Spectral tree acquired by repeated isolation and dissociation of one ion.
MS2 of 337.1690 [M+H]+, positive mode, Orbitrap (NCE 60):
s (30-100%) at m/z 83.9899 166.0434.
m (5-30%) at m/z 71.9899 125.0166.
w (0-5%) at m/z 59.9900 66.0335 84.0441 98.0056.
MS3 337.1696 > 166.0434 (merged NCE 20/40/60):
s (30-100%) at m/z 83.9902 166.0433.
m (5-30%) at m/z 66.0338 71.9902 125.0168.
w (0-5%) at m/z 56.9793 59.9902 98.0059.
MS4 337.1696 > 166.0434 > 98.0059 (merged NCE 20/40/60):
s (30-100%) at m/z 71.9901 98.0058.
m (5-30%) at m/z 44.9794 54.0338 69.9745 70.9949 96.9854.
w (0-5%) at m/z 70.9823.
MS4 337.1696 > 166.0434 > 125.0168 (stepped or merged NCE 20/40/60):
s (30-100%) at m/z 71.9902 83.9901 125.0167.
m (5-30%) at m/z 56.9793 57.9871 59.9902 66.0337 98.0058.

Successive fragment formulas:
C16H25N4O2S+ -(C9H17NO2)-> C7H8N3S+ -(C2H3N)-> C5H5N2S+
{"formula": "C16H24N4O2S", "smiles": "Cc1nn2c(CNC3CCOC4(CCOCC4)C3)c(C)nc2s1", "name": "N-({2,6-dimethylimidazo[2,1-b][1,3,4]thiadiazol-5-yl}methyl)-1,9-dioxaspiro[5.5]undecan-4-amine"}
